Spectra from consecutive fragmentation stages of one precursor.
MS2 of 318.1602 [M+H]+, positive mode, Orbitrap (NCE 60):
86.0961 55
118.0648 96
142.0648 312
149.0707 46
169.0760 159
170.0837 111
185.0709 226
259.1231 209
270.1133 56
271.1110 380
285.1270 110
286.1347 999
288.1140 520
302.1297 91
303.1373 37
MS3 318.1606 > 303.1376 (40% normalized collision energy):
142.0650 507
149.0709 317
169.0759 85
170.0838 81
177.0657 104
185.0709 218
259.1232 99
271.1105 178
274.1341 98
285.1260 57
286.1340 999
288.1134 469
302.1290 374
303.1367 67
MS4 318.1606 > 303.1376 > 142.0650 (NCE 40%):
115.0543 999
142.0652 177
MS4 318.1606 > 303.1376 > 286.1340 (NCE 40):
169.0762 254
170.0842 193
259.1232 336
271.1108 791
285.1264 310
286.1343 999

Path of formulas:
C20H20N3O+ -(CH3)-> C19H17N3O+ -(HO)-> C19H16N3+
1. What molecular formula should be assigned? C20H19N3O
2. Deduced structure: c1(=Cc2[nH]c(C)cc2C)[nH]c(=C2C=c3ccccc3=N2)cc1OC
3. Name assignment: Obatoclax
